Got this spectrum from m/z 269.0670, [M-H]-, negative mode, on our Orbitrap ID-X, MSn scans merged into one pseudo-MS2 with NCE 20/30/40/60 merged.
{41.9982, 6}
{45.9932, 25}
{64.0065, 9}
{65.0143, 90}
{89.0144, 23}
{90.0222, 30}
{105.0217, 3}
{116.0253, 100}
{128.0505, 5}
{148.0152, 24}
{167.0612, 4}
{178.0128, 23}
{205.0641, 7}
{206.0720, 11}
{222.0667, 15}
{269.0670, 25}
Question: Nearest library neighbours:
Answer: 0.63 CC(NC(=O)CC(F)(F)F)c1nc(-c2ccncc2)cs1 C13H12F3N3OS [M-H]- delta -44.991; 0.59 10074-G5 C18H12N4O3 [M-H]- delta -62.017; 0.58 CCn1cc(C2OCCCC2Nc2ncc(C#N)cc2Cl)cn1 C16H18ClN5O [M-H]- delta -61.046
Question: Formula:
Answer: C13H10N4O3
Question: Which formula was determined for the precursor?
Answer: C13H9N4O3-
Question: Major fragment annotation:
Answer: 116.0253 C6H2N3-; 90.0222 C5H2N2-; 45.9932 NO2-
Question: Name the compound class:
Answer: Organoheterocyclic compounds > Benzoxadiazoles
Question: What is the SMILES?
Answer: O=[N+]([O-])c1ccc(NCc2ccccc2)c2nonc12
